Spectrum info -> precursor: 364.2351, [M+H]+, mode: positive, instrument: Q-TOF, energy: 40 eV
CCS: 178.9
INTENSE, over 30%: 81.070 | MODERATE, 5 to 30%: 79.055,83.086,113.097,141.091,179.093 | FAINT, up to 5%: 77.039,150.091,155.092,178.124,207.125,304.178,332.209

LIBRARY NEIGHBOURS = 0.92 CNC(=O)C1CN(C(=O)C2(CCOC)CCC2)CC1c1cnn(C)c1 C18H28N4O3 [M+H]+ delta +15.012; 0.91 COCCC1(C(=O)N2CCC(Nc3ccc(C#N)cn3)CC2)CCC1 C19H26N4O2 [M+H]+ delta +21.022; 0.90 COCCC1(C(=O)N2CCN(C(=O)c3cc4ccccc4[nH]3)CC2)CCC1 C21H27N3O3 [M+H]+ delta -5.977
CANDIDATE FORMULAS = C15H30FN5O4 (-1.0 ppm), C18H29N5O3 (+2.2 ppm), C13H30ClN9O (+4.5 ppm), C12H30N9O2P (+5.0 ppm), C13H29F4N5O2 (+5.7 ppm); 20 CHNOPSFCl formulas within 10 ppm
FORMULA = C18H29N5O3
SMILES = COCCC1(C(=O)N2CCC(N(C)Cc3cc(=O)[nH]c(N)n3)C2)CCC1
